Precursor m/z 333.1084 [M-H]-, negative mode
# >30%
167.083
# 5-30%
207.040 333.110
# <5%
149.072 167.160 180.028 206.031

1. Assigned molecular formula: C17H19FN2O2S
2. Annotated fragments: 207.040 C10H8FN2S-
3. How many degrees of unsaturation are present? 9
4. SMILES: Cc1sc(NC(=O)C2CCC(O)CC2)nc1-c1ccc(F)cc1
5. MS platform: Bruker timsTOF Pro 2
6. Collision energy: 40 eV
7. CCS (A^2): 186.5
